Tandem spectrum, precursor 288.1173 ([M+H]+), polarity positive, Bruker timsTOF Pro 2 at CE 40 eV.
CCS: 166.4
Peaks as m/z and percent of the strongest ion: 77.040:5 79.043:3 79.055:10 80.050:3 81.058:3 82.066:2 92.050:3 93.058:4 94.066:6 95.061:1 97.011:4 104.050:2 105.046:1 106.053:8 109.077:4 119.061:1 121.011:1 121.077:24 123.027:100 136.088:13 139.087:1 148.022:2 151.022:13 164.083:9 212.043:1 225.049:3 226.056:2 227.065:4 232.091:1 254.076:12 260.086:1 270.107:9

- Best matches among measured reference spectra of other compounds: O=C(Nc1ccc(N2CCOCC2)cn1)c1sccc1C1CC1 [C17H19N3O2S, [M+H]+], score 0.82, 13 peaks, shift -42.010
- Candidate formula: C15H17N3OS
- Precursor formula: C15H18N3OS+
- Formula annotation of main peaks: 270.107 C15H16N3S+; 254.076 C14H12N3S+; 164.083 C8H10N3O+; 151.022 C8H7OS+; 136.088 C7H10N3+; 123.027 C7H7S+; 121.077 C7H9N2+; 106.053 C6H6N2+
- Annotated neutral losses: H2O (water) to 270.107
- Substance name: 3-cyclopropyl-N-[5-(dimethylamino)pyridin-2-yl]thiophene-2-carboxamide
- Give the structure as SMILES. CN(C)c1ccc(NC(=O)c2sccc2C2CC2)nc1
